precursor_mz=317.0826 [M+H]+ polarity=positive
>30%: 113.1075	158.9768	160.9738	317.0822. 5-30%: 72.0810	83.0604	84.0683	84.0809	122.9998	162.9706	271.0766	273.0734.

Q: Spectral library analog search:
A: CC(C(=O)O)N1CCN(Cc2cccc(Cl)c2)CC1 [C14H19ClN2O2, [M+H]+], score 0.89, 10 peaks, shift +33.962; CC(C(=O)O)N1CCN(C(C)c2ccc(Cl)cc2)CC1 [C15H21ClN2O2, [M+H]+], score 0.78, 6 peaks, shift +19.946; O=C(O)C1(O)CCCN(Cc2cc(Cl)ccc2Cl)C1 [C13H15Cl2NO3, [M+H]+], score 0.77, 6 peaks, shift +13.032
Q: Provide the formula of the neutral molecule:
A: C14H18Cl2N2O2
Q: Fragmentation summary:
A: 271.0766 C13H17Cl2N2+; 158.9768 C7H5Cl2+; 113.1075 C6H13N2+
Q: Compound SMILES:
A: CC(C(=O)O)N1CCN(Cc2cccc(Cl)c2Cl)CC1
Q: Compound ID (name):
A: 2-{4-[(2,3-dichlorophenyl)methyl]piperazin-1-yl}propanoic acid
Q: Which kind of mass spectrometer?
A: Bruker timsTOF Pro 2
Q: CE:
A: stepped 20/40/60 eV
Q: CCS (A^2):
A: 169.3
